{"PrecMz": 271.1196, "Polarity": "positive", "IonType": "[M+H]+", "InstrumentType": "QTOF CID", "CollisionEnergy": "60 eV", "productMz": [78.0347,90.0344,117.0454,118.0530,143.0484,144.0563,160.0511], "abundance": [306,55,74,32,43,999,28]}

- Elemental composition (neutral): C14H14N4O2
- Putative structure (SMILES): COC(c1nc(-c2cnc3ccccn23)no1)C1CC1
